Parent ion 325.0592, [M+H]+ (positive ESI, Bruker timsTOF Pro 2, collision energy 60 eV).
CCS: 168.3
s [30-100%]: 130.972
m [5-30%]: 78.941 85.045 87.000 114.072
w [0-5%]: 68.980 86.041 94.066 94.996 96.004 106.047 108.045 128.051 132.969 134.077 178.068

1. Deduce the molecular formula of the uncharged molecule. C12H15ClF2N2O2S
2. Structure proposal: O=C(NCc1ccc(Cl)s1)N1CCC(F)(F)C(CO)C1
3. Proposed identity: N-[(5-chlorothiophen-2-yl)methyl]-4,4-difluoro-3-(hydroxymethyl)piperidine-1-carboxamide
